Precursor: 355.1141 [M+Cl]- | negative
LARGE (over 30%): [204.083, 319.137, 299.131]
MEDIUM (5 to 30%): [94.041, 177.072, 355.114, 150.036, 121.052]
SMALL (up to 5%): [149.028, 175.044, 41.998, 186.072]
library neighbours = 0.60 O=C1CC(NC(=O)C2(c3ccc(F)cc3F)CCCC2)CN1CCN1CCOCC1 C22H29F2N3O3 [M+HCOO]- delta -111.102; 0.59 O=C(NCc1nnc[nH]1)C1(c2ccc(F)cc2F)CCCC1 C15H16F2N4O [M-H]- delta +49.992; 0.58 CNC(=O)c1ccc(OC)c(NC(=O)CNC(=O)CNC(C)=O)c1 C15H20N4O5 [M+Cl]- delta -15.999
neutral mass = 320.1449
formula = C16H18F2N4O
fragments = 319.137 C16H17F2N4O-, 299.131 C16H16FN4O-, 204.083 C12H11FNO-
diagnostic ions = 41.998 = cyanate
smiles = c1(C(C)NC(=O)C2(c3ccc(F)cc3F)CCCC2)ncn[nH]1
instrument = Orbitrap ID-X, MSn scans merged into one pseudo-MS2
collision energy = NCE 15/20/40/60 merged
